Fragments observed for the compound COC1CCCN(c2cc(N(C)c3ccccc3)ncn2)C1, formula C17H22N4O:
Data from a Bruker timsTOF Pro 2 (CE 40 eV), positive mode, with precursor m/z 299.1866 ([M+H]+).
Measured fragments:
strong (>30%): 299.187 [C17H23N4O+] 239.130 [C14H15N4+] 267.161 [C16H19N4+] 253.146 [C15H17N4+]
medium (5-30%): 213.114 [C12H13N4+] 225.114 [C13H13N4+] 199.101 171.079
weak (<5%): 269.140 [C15H17N4O+] 185.093 224.108 114.092 [C6H12NO+] 251.131 [C15H15N4+] 252.136 237.114 [C14H13N4+] 211.098 [C12H11N4+]
Collision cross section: 173.5
